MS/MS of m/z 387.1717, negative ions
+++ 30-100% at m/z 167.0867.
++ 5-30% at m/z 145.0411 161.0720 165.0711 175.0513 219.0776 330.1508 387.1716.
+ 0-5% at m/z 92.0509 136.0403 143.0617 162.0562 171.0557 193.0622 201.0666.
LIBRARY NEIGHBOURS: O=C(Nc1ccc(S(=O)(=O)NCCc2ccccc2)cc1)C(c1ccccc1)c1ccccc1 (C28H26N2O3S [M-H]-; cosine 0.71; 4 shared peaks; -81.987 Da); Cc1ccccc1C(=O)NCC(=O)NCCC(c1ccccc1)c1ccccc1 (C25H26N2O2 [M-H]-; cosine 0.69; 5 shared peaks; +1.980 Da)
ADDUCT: [M-H]-
CANDIDATE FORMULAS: C18H29ClF4O2 (-0.6 ppm), C24H24N2O3 (+0.7 ppm), C11H23F3N8O4 (-1.2 ppm), C12H28N4O10 (-4.0 ppm), C24H27ClF2 (+5.3 ppm); 98 CHNOPSFCl formulas within 10 ppm
FORMULA: C24H24N2O3
FRAGMENTS: 330.1508 C22H20NO2-; 219.0776 C11H11N2O3-; 175.0513 C9H7N2O2-; 167.0867 C13H11-; 165.0711 C13H9-; 161.0720 C9H9N2O-; 145.0411 C8H5N2O-; 136.0403 C7H6NO2-
NAME: 2-(carbamoylmethoxy)-N-(1,1-diphenylpropan-2-yl)benzamide
SMILES: CC(NC(=O)c1ccccc1OCC(N)=O)C(c1ccccc1)c1ccccc1
INSTRUMENT: Bruker timsTOF Pro 2
COLLISION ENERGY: 20/40/60 eV combined
CCS: 196.2
